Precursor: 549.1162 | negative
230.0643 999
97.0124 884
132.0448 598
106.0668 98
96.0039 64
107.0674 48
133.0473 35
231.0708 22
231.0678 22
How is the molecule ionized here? [2M-H]-. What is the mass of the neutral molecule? 275.0616. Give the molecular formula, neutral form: C14H13NO3S. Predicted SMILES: s1c(C)ccc1C(=O)Nc1cccc(CC(=O)O)c1. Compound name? 2-[3-(5-methylthiophene-2-amido)phenyl]acetic acid. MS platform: Bruker timsTOF Pro 2. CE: 60 eV. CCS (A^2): 222.6.
